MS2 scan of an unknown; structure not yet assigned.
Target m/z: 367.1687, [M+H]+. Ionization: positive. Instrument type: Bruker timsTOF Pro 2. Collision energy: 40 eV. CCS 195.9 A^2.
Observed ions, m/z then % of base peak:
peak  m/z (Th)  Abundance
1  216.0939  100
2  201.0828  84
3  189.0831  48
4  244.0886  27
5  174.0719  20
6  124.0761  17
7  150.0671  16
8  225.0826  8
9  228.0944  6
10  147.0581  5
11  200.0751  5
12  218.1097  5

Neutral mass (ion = [M+H]+): 367.1687 - 1.0073 = 366.1614 Da.
10 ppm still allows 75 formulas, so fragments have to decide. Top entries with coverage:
C16H20F2N6O2 -0.4 ppm, 96%
C11H26N8O2S2 -1.6 ppm, 95%
C17H24FN4O2P -1.8 ppm, 98%
C13H27ClN6O2S +2.6 ppm, 95%
C19H19FN6O +2.7 ppm, 99%
C19H19FN6O accounts for the largest share of fragment intensity and is selected (+2.7 ppm, RDBE 13).
What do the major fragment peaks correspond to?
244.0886 C13H11FN3O+, loss of C6H9N3
216.0939 C12H11FN3+, loss of C7H9N3O
201.0828 C12H10FN2+, loss of C7H10N4O
189.0831 C11H10FN2+, loss of C8H10N4O
174.0719 C11H9FN+, loss of C8H11N5O
Everything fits O=C(c1cn(C2CCC2)nn1)N1CCc2c(ncn2-c2ccc(F)cc2)C1, a C19H19FN6O molecule.
